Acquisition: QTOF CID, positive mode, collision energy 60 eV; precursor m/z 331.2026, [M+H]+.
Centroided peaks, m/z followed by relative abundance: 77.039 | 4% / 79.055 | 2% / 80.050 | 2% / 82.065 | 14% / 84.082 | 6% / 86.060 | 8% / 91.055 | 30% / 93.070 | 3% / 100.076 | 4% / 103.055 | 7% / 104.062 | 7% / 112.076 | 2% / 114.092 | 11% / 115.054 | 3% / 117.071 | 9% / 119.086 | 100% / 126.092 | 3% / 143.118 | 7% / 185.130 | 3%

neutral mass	330.1943
fragments	119.086 C9H11+, 117.071 C9H9+, 114.092 C6H12NO+, 104.062 C8H8+, 103.055 C8H7+, 91.055 C7H7+, 86.060 C4H8NO+, 82.065 C5H8N+
diagnostic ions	100.076 = methylene-morpholinium; 91.055 = benzyl/tropylium; 84.082 = tetrahydropyridinium (piperidine type); 77.039 = phenyl
formula	C19H26N2O3
rdbe	8
groups	amide; benzene ring; piperidine; morpholine
name	1-{4-acetyl-octahydro-2H-pyrido[4,3-b][1,4]oxazin-6-yl}-2-(2,5-dimethylphenyl)ethan-1-one
smiles	CC(=O)N1CCOC2CCN(C(=O)Cc3cc(C)ccc3C)CC21
